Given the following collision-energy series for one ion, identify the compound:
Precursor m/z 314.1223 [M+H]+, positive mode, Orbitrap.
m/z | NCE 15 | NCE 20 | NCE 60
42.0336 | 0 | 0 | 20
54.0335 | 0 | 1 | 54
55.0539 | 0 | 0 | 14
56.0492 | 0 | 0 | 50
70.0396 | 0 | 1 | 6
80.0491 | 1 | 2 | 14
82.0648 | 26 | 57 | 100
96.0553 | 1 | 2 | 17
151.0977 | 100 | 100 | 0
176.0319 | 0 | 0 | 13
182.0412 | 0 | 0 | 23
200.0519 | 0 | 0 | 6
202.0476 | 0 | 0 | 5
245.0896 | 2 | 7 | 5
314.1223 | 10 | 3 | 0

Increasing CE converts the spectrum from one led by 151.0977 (C7H11N4+) to one led by 82.0648 (C5H8N+).
{"fragments": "182.0412 C9H6F2NO+, 176.0319 C7H5F3NO+, 151.0977 C7H11N4+, 96.0553 C4H6N3+, 82.0648 C5H8N+, 80.0491 C5H6N+, 56.0492 C3H6N+, 55.0539 C4H7+", "formula": "C13H14F3N5O", "smiles": "FC(F)(F)c1cc(OC2CN(CCn3nccn3)C2)ccn1"}
